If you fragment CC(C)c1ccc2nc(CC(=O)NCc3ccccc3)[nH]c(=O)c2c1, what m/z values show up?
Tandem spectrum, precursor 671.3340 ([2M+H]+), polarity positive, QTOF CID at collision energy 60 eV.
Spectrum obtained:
      m/z       int assignment
-----------------------------
  201.103      1000 C12H13N2O+
   91.055       976     C7H7+
  336.169       606 C20H22N3O2+
  229.102       105
  229.096       102 C13H13N2O2+
  203.107        94
  319.143        80 C20H19N2O2+
  133.103        68
Ion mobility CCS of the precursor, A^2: 261.6
